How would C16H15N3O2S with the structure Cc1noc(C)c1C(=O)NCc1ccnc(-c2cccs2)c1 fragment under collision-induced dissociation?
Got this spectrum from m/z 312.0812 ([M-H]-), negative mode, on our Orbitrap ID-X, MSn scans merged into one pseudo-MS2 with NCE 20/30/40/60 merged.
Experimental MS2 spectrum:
mz,intensity,formula
41.0030,3,C2HO-
41.9983,43,CNO-
55.0183,4,
65.9981,8,
69.0344,11,
96.0453,41,C5H6NO-
109.0407,18,C5H5N2O-
123.0199,55,C5H3N2O2-
138.0432,69,C6H6N2O2-
151.0512,35,C7H7N2O2-
160.0223,18,C9H6NS-
215.0277,22,C11H7N2OS-
240.0364,3,
255.0595,20,
269.0742,4,
312.0805,100,C16H14N3O2S-
